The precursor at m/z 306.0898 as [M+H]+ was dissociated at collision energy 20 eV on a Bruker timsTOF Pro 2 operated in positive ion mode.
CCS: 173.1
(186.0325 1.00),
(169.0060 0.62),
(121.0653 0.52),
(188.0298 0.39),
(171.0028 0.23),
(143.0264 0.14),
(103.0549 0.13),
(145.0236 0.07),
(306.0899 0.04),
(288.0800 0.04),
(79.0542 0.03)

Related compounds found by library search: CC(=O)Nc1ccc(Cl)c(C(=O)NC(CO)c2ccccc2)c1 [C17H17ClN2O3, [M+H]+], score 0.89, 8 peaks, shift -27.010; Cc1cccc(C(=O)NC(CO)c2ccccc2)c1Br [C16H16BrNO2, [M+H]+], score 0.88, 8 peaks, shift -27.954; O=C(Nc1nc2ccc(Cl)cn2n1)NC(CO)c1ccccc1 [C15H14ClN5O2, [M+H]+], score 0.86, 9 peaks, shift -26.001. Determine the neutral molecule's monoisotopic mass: 305.0819. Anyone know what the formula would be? C16H16ClNO3. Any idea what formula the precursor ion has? C16H17ClNO3+. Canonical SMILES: COc1cc(C(=O)NC(CO)c2ccccc2)ccc1Cl.
